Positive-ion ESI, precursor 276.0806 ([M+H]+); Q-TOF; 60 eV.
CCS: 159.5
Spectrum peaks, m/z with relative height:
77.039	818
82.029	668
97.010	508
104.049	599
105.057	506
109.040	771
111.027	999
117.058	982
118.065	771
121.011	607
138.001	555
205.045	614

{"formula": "C13H13N3O2S", "name": "2-[(1,2-oxazol-3-yl)methyl]-5-(propan-2-yl)-3H,4H-thieno[2,3-d]pyrimidin-4-one", "smiles": "CC(C)c1csc2nc(Cc3ccon3)[nH]c(=O)c12"}
